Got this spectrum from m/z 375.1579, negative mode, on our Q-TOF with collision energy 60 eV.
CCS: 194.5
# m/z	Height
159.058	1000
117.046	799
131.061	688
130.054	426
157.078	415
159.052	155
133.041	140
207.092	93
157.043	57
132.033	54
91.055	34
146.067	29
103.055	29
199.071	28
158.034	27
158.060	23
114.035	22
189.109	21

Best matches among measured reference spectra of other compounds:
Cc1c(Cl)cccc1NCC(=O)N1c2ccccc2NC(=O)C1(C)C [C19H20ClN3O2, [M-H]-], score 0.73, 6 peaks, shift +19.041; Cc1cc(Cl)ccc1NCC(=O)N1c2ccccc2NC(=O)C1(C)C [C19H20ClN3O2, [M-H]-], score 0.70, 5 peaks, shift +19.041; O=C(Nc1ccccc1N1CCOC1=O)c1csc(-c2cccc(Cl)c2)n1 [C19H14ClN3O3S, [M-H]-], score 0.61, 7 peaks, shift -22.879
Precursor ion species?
[M-H]-
exact_mass_neutral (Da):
376.1648
What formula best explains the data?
C20H20N6O2
Assigned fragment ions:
159.058 C9H7N2O-, 157.078 C10H9N2-, 133.041 C7H5N2O-, 131.061 C8H7N2-, 130.054 C8H6N2-, 117.046 C7H5N2-, 91.055 C7H7-
Putative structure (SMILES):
Cc1ccccc1-c1nnn(CC(=O)N2c3ccccc3NC(=O)C2(C)C)n1
